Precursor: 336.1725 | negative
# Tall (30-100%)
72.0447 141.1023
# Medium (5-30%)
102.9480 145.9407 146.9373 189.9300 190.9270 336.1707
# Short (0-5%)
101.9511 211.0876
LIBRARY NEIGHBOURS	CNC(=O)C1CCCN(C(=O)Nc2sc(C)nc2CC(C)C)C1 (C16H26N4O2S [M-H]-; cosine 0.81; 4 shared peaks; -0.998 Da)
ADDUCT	[M-H]-
FORMULA	C17H24FN3O3
SMILES	CCOc1ccc(CNC(=O)N2CCCC(C(=O)NC)C2)cc1F
INSTRUMENT	Orbitrap ID-X
COLLISION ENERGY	merged NCE 15/20/60
